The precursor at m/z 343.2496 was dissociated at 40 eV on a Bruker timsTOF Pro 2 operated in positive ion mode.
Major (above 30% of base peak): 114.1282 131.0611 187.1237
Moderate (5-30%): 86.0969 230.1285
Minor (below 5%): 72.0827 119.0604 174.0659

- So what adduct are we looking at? [M+H]+
- Calc. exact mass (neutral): 342.2420
- Molecular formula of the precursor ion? C20H31N4O+
- Peak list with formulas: 230.1285 C13H16N3O+, 114.1282 C7H16N+, 86.0969 C5H12N+
- Assign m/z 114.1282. C7H16N+
- Loss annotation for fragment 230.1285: C7H15N
- Give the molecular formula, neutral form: C20H30N4O
- rdbe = 8
- What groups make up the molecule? tertiary amine, aniline nitrogen, benzene ring, piperidine
- Predicted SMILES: CCC(c1nc(-c2ccc(N3CCCCC3)cc2)no1)N(CC)CC
- Common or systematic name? diethyl(1-{3-[4-(piperidin-1-yl)phenyl]-1,2,4-oxadiazol-5-yl}propyl)amine
